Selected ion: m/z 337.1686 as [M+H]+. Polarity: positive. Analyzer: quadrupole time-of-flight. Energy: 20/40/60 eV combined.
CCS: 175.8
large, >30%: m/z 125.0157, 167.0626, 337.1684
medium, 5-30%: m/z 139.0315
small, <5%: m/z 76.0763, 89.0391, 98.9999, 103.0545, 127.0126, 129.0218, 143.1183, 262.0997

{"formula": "C18H25ClN2O2", "smiles": "CN1CCOC2CN(C(=O)C(C)(C)Cc3cccc(Cl)c3)CC21"}
